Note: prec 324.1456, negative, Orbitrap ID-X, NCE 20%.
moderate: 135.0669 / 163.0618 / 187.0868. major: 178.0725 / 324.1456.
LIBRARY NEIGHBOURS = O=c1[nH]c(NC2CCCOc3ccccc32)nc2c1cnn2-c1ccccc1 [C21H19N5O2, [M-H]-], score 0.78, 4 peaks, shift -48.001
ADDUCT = [M-H]-
FORMULA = C17H19N5O2
FRAGMENTS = 178.0725 C7H8N5O-, 163.0618 C7H7N4O-, 135.0669 C6H7N4-
RDBE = 11
GROUPS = amide; benzene ring; pyrazole
SMILES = Cc1cc(-c2nnc(NC(=O)Cc3ccc(C)c(C)c3)o2)n(C)n1
